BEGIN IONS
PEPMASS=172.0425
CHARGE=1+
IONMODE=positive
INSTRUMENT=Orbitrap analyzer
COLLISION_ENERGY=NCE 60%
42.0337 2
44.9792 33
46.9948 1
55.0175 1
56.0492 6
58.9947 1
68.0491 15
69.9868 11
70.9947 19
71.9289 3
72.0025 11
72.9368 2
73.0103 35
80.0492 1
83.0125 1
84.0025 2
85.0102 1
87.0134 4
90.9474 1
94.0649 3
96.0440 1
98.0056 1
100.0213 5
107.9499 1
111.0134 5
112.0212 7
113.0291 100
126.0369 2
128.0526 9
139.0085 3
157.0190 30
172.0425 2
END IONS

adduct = [M+H]+
formula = C7H9NO2S
smiles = n1c(CC)sc(C(=O)O)c1C
